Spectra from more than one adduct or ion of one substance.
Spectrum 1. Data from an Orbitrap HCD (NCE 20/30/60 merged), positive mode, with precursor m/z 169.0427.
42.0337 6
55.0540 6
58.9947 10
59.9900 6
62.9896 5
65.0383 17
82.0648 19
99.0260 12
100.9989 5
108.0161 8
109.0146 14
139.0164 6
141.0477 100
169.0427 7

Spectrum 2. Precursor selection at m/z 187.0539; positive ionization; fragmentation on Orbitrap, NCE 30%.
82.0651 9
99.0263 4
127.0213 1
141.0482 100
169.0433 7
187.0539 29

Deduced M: 186.0460 from 169.0427 as [M+H-H2O]+, 186.0466 from 187.0539 as [M+H]+.
FORMULA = C7H10N2O2S
FRAGMENTS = from the [M+H-H2O]+ precursor, 141.0477 C6H9N2S+
SMILES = CC(C)c1sc(N)nc1C(=O)O
